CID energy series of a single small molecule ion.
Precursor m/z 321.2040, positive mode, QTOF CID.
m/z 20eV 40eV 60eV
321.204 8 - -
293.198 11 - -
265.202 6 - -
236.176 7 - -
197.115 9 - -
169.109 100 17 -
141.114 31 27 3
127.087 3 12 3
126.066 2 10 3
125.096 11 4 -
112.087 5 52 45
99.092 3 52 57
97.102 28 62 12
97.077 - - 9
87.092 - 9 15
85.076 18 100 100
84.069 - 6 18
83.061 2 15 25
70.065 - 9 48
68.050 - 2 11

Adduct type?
[M+H]+
Determine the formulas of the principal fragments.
127.087 C6H11N2O+; 125.096 C8H13O+; 99.092 C5H11N2+; 97.102 C7H13+; 87.092 C4H11N2+; 85.076 C4H9N2+; 84.069 C4H8N2+; 83.061 C4H7N2+
Write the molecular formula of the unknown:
C15H24N6O2
Annotated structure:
O=C(CC1CCCCC1)N1CCN(C(=O)Cn2cnnn2)CC1
